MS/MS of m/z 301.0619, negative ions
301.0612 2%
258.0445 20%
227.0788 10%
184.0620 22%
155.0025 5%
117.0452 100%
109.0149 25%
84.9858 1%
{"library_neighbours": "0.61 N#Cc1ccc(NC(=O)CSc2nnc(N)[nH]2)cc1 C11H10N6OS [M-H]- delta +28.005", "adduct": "[M-H]-", "candidate_formulas": "C10H20ClO6P (+1.9 ppm), C11H10N8OS (-2.2 ppm), C14H14F3O2P (+2.7 ppm); 32 CHNOPSFCl formulas within 5 ppm", "formula": "C11H10N8OS", "precursor_ion": "C11H9N8OS-", "fragments": "155.0025 C4H3N4OS-, 109.0149 C3HN4O-", "rdbe": "11", "smiles": "c1cccc(-n2nnnc2SCC(=O)Nc2ncn[nH]2)c1", "instrument": "Orbitrap ID-X", "collision_energy": "20% (normalized)"}
